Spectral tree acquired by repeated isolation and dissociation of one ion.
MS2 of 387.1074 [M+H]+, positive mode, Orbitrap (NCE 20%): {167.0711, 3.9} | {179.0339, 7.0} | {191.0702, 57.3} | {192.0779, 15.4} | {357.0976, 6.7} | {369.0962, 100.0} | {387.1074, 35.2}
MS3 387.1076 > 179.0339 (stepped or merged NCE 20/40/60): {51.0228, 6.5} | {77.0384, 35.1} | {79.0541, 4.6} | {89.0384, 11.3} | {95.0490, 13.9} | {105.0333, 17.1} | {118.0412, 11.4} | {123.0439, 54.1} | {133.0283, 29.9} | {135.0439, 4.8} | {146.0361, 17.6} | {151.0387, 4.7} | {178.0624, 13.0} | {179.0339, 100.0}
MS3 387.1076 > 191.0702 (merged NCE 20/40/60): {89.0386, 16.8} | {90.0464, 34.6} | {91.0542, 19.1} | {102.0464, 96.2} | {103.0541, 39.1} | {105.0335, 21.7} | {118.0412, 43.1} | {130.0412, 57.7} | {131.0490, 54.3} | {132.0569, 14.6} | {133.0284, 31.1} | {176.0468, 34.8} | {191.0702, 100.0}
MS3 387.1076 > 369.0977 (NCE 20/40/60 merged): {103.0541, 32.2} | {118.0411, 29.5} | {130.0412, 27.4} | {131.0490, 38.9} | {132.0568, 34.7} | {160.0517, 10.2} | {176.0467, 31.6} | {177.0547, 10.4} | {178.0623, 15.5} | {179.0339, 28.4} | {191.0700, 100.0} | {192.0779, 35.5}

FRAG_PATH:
C20H19O8+ -(C11H12O4)-> C9H7O4+
C20H19O8+ -(C9H8O5)-> C11H11O3+
C20H19O8+ -(H2O)-> C20H17O7+
What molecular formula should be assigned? C20H18O8. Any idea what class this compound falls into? Lignans, neolignans and related compounds > Coumarinolignans. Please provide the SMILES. COc1cc(C2Oc3cc4oc(=O)ccc4cc3OC2CO)cc(OC)c1O. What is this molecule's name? Moluccanin.
